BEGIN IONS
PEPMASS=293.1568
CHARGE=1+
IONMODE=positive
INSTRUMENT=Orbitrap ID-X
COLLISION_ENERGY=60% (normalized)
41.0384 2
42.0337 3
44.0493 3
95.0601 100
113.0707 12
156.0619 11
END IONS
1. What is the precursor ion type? [M+H]+
2. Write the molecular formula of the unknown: C15H18F2N4
3. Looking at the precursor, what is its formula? C15H19F2N4+
4. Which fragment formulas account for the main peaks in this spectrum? 156.0619 C8H8F2N+, 95.0601 C5H7N2+
5. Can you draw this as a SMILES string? Cc1cc(CN2CCN(c3cccc(F)c3F)CC2)n[nH]1
